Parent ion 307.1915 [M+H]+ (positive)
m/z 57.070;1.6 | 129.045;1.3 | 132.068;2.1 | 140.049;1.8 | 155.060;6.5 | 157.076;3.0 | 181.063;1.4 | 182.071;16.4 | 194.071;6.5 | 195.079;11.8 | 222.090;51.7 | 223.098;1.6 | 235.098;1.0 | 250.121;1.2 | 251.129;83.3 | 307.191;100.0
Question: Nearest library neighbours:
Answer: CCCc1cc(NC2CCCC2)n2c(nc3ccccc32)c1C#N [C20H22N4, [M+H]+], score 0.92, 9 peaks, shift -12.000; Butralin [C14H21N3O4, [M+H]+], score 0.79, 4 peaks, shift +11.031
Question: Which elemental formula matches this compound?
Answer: C19H22N4
Question: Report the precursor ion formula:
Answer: C19H23N4+
Question: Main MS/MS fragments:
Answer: 251.129 C15H15N4+; 222.090 C13H10N4+; 194.071 C12H8N3+
Question: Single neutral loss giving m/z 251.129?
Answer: C4H8
Question: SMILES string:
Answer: CCCc1cc(NC(C)CC)n2c(nc3ccccc32)c1C#N
Question: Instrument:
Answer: Orbitrap ID-X, MSn scans merged into one pseudo-MS2
Question: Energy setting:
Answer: stepped or merged NCE 20/40/45/60
